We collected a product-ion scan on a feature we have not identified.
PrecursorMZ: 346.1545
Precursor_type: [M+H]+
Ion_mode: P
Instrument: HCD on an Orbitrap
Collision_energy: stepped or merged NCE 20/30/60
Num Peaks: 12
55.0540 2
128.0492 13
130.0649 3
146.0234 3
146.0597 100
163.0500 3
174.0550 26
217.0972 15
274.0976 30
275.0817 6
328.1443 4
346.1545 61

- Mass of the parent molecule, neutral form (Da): 345.1477
- Parent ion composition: C21H20N3O2+
- What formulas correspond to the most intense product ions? 274.0976 C17H12N3O+, 174.0550 C10H8NO2+, 146.0597 C9H8NO+
- Formula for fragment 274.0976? C17H12N3O+
- Which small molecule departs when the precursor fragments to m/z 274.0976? C4H8O
- Anyone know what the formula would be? C21H19N3O2
- Sum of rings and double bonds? 14
- Structural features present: amide, benzene ring, pyridine
- Structure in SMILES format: n1c(C(=O)Nc2ccccc2C2=NC(CC)CO2)ccc2ccccc12
